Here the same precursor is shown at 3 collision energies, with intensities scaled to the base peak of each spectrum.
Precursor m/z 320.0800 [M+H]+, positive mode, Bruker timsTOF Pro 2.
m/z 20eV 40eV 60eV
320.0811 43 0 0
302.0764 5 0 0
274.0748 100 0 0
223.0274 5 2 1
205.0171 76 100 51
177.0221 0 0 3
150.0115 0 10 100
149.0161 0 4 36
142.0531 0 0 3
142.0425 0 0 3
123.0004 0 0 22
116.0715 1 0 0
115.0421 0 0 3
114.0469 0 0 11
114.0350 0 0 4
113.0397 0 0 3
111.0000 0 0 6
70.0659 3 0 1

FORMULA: C15H14ClN3O3
SMILES: O=C(O)C1CCCN1C(=O)c1cc(-c2ccccc2Cl)[nH]n1
